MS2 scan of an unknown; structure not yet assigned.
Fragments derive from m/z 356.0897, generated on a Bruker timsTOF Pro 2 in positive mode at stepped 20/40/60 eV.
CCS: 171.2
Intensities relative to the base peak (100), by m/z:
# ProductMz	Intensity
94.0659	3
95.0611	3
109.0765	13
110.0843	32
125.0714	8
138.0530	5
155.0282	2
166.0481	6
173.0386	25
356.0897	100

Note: [M+H]+ assumed; M = 356.0897 - 1.0073 = 355.0824 Da.
Candidate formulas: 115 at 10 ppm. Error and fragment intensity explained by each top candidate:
C13H12F3N7S -0.8 ppm, 100%
C15H10FN7O3 -1.4 ppm, 100%
C10H10F5N7O2 +2.3 ppm, 100%
C12H16F3N3O4S +3.0 ppm, 100%
C18H17N3OS2 +3.2 ppm, 100%
Explained-intensity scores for C12H16F3N3O4S and C13H12F3N7S are indistinguishable; the molecular formula is C12H16F3N3O4S (+3.0 ppm, RDBE 5).
My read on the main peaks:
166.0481 C6H7F3NO+, loss of C6H10N2O3S
138.0530 C5H7F3N+, loss of C7H10N2O4S
110.0843 C6H10N2+, loss of C6H7F3NO4S
109.0765 C6H9N2+, loss of C6H8F3NO4S
Substructure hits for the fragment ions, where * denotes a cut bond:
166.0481 *C(=O)C1CN(*)CC1C(F)(F)F
138.0530 *C1CN(*)CC1C(F)(F)F
110.0843 *c1c(C)nn(C)c1C
109.0765 *c1c(C)nn(C)c1C
These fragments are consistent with (3S,4S)-4-(trifluoromethyl)-1-[(1,3,5-trimethyl-1H-pyrazol-4-yl)sulfonyl]pyrrolidine-3-carboxylic acid, C12H16F3N3O4S (Cc1nn(C)c(C)c1S(=O)(=O)N1CC(C(=O)O)C(C(F)(F)F)C1).
